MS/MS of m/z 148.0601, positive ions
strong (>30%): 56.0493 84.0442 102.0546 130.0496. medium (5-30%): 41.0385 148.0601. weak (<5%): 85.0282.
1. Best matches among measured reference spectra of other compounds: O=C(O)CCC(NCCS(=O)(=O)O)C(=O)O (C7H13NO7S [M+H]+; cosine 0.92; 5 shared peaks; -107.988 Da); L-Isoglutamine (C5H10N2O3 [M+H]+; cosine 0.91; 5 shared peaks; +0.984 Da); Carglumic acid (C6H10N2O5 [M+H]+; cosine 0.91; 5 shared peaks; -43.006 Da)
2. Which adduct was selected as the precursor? [M+H]+
3. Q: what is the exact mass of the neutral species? 147.0532
4. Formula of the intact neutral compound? C5H9NO4
5. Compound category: Carboxylic acids and derivatives / Amino acids, peptides, and analogues
6. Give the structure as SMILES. NC(CCC(=O)O)C(=O)O
7. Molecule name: L-glutamic acid
8. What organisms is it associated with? Caenorhabditis elegans, Pisum sativum and 23 more
9. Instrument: Orbitrap ID-X, MSn scans merged into one pseudo-MS2
10. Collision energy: stepped or merged NCE 15/20/40/60
